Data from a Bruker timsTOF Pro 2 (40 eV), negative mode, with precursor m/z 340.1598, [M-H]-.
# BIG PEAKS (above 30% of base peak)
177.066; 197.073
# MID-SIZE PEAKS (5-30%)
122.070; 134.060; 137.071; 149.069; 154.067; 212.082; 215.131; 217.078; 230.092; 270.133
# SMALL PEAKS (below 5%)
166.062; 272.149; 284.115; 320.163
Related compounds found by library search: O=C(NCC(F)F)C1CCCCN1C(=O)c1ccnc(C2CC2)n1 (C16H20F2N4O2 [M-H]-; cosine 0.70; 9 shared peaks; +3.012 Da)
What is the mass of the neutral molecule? 341.1663
What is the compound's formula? C15H21F2N5O2
Major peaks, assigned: 284.115 C14H14N5O2-; 272.149 C14H18N5O-; 230.092 C12H12N3O2-; 197.073 C9H10FN2O2-; 177.066 C9H9N2O2-; 154.067 C8H9FNO-; 137.071 C7H9N2O-
Candidate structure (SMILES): CN(C)c1cnc(C(=O)N2CCCCC2C(=O)NCC(F)F)cn1
